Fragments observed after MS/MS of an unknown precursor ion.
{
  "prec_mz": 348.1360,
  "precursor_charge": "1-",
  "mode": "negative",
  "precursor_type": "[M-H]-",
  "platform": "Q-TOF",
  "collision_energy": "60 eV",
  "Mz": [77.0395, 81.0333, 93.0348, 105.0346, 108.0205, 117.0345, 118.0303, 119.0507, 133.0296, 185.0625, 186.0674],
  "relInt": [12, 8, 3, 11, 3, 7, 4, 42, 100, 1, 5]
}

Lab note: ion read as [M-H]-, so M = 348.1360 + 1.0073 = 349.1433 Da.
For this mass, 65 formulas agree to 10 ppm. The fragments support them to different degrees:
C13H19N9OS -0.1 ppm, 100%
C17H20FN3O4 -1.5 ppm, 100%
C20H19N3O3 +1.8 ppm, 100%
Tie-break: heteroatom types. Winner C20H19N3O3 (+1.8 ppm, RDBE 13); runner-up C13H19N9OS needs more element kinds.
Major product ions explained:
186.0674 C10H8N3O-, loss of C10H10O2
133.0296 C8H5O2-, loss of C12H13N3O
119.0507 C8H7O-, loss of C12H11N3O2
118.0303 C7H4NO-, loss of C13H14N2O2
117.0345 C8H5O-, loss of C12H13N3O2
105.0346 C7H5O-, loss of C13H13N3O2
77.0395 C6H5-, loss of C14H13N3O3
Identity: N-{1-[(4-methoxyphenyl)methyl]-1H-pyrazol-5-yl}-2,3-dihydro-1-benzofuran-3-carboxamide, C20H19N3O3, structure N(C(=O)C1COc2ccccc21)c1ccnn1Cc1ccc(OC)cc1.
The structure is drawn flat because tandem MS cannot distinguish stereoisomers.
